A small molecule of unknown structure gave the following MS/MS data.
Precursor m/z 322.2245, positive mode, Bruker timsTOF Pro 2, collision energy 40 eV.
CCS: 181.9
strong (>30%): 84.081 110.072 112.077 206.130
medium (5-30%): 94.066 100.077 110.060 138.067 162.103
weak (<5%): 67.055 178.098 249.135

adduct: [M+H]+
neutral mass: 321.2165
fragments: 206.130 C11H16N3O+, 162.103 C9H12N3+, 138.067 C6H8N3O+, 112.077 C6H10NO+, 110.072 C5H8N3+, 100.077 C5H10NO+, 94.066 C6H8N+, 84.081 C5H10N+
diagnostic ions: 84.081 = tetrahydropyridinium (piperidine type)
formula: C16H27N5O2
groups: amide; urea; piperidine; pyrazole
smiles: CCn1cc(NC(=O)C2CCN(C(=O)N(C)C(C)C)CC2)cn1
